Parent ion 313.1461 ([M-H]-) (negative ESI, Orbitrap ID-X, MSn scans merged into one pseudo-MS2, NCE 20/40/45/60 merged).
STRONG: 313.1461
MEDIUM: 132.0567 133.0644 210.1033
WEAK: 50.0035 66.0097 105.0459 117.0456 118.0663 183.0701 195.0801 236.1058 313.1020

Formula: C20H18N4
Smiles: Cc1cc(C)n2c(Nc3ccccc3)c(-c3ccccc3)nc2n1
